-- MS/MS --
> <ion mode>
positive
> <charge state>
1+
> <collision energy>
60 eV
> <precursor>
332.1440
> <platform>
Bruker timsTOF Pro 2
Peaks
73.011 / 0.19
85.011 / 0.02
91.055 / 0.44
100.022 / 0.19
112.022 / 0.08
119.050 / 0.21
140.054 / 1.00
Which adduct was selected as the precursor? [M+H]+
Any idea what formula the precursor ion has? C17H22N3O2S+
Deduce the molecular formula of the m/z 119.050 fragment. C8H7O+
Neutral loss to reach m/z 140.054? C10H12N2O2
Neutral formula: C17H21N3O2S
Which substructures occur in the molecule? amide, benzene ring, thiazole
2D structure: C(=O)(CNC(=O)c1ccccc1C)NC(C)(C)c1ncc(C)s1
